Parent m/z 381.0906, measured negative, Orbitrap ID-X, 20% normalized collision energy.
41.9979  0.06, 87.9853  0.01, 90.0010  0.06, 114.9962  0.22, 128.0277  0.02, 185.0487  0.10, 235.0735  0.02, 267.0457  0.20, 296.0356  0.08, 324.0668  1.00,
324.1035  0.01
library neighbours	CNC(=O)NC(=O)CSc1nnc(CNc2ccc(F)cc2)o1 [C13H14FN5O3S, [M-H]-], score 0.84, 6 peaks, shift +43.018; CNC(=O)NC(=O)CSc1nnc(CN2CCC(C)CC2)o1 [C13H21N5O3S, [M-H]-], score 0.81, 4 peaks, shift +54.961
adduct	[M-H]-
formula	C15H19ClN6O2S
rdbe	9
smiles	CCn1c(CNc2cccc(Cl)c2)nnc1SCC(=O)NC(=O)NC
